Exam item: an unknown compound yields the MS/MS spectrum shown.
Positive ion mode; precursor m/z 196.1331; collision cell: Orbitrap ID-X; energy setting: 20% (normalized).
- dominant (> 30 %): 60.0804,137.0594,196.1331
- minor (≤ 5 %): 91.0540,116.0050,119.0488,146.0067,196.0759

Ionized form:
[M]+
Give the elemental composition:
C11H18NO2+
Give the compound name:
Coryneine
Predicted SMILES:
C[N+](C)(C)CCc1ccc(O)c(O)c1
